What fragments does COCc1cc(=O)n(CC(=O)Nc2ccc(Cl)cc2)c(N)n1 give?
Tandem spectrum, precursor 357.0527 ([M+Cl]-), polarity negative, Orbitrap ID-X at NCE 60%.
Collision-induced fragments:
productMz = { 91.0302, 105.0334, 118.0412, 126.0117, 136.0519, 163.0390, 164.0468, 166.0625, 178.0262, 179.0339, 194.0574 };
RelativeIntensity = { 2, 3, 20, 13, 2, 5, 7, 7, 5, 2, 100 };
ion = ["C5H3N2-", "C5H3N3-", "C6H4N3-", "C6H5ClN-", "C6H6N3O-", "", "C7H6N3O2-", "C7H8N3O2-", "C7H4N3O3-", "", "C8H8N3O3-"]
